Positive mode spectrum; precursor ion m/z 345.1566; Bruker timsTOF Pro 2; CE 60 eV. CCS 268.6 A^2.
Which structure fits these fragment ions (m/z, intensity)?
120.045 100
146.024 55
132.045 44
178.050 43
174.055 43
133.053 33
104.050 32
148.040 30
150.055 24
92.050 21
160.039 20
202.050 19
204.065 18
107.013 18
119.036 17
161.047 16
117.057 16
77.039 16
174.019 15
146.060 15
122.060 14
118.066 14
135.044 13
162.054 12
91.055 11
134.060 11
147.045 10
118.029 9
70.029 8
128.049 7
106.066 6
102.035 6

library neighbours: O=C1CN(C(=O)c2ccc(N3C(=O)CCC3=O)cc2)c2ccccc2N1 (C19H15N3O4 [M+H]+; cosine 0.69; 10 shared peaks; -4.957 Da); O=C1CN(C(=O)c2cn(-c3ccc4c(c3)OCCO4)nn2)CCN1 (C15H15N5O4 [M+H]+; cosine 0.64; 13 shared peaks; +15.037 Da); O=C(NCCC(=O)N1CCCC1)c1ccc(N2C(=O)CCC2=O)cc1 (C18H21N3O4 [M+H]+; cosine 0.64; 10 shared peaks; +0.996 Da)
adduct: [M+H]+
formula: C17H20N4O4
precursor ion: C17H21N4O4+
fragments: 133.053 C6H5N4+; 107.013 C6H3O2+; 92.050 C6H6N+
smiles: CCC1CN(C(=O)c2cn(-c3ccc4c(c3)OCCO4)nn2)CCO1
name: 4-[1-(2,3-dihydro-1,4-benzodioxin-6-yl)-1H-1,2,3-triazole-4-carbonyl]-2-ethylmorpholine
